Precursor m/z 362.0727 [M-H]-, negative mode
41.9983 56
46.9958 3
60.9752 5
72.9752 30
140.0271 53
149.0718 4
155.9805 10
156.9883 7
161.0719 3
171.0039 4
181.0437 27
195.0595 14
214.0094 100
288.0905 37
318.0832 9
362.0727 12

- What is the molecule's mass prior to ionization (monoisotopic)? 363.0808
- Chemical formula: C17H18ClN3O2S
- 2D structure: c1(C)c(Cl)cccc1NC(=O)CSc1nc(=O)[nH]c2c1CCCC2
- Which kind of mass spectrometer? Orbitrap ID-X, MSn scans merged into one pseudo-MS2
- Energy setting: stepped or merged NCE 20/30/40/60
